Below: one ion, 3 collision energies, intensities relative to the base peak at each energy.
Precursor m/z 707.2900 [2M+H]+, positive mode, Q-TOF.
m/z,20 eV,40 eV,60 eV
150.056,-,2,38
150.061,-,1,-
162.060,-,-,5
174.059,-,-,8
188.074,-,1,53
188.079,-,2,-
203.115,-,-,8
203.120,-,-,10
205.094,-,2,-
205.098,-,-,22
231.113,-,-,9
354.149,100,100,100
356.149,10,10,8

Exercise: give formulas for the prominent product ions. 205.098 C11H13N2O2+; 188.074 C8H14NO2S+; 150.056 C8H8NO2+
Anyone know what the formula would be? C16H23N3O4S
In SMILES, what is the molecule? CCc1cc(C(=O)NC2C3CC2N(CCS(C)(=O)=O)C3)cc(=O)[nH]1
